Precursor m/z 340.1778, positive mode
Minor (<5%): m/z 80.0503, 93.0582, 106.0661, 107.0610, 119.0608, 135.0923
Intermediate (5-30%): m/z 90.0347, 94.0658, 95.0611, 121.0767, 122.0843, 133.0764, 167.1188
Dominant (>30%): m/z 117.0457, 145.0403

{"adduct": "[M+H]+", "formula": "C18H21N5O2", "precursor_ion": "C18H22N5O2+", "groups": "amide; pyridine; pyrazole", "smiles": "Cn1nccc1C1OCCCC1CNC(=O)c1cc2cccnc2[nH]1", "instrument": "Bruker timsTOF Pro 2", "collision_energy": "60 eV", "ccs": "179.7"}
